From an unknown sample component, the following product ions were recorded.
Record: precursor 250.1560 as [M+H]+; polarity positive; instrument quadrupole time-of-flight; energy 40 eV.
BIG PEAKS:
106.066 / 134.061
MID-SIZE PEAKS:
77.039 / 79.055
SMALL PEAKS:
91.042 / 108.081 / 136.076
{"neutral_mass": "249.1477", "precursor_ion": "C13H20N3O2+", "fragments": "134.061 C8H8NO+; 106.066 C7H8N+; 77.039 C6H5+", "formula": "C13H19N3O2", "rdbe": "6", "groups": "amide; primary amine; pyridine; morpholine", "smiles": "Cc1ccc(C(=O)N2CCOC(CN)C2)c(C)n1", "name": "1-[4-(2,6-dimethylpyridine-3-carbonyl)morpholin-2-yl]methanamine"}
